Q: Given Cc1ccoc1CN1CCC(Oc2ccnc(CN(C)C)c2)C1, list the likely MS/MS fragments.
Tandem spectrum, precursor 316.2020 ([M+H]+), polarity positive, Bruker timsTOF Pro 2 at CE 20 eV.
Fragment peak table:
82.0667:3 95.0499:100 135.0817:3 153.1032:21 164.1078:92 316.2029:43
